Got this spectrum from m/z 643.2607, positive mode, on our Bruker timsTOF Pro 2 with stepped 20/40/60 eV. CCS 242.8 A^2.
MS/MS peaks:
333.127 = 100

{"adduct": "[2M+Na]+", "formula": "C15H22N2O3S", "precursor_ion": "C30H44N4NaO6S2+"}
